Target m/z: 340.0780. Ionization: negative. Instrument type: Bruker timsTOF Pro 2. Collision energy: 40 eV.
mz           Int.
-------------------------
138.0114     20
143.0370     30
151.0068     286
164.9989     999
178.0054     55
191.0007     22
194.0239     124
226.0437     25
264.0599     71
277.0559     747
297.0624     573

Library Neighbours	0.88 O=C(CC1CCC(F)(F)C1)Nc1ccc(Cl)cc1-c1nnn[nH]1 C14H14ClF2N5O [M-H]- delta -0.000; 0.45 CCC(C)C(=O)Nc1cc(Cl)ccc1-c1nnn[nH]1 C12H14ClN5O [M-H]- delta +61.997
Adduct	[M-H]-
Formula	C14H14ClF2N5O
Precursor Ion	C14H13ClF2N5O-
Fragments	194.0239 C7H5ClN5-; 178.0054 C9H5ClNO-
Smiles	O=C(CC1CCC(F)(F)C1)Nc1cc(Cl)ccc1-c1nnn[nH]1
